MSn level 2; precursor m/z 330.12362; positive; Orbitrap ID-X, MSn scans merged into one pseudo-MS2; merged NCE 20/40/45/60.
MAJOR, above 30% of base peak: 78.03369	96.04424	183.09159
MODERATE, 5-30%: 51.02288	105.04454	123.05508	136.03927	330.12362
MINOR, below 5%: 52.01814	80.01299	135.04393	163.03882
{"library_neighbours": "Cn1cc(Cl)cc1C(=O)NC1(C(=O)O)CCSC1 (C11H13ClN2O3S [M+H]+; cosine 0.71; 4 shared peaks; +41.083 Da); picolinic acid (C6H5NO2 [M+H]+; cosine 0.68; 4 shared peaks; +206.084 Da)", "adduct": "[M+H]+", "neutral_mass": "329.1164", "formula": "C20H15N3O2", "groups": "aniline nitrogen; benzene ring; pyridine; imidazole", "name": "N-(1,3-benzodioxol-5-yl)-2-phenylimidazo[1,2-a]pyridin-3-amine", "smiles": "c1ccc(-c2nc3ccccn3c2Nc2ccc3c(c2)OCO3)cc1"}
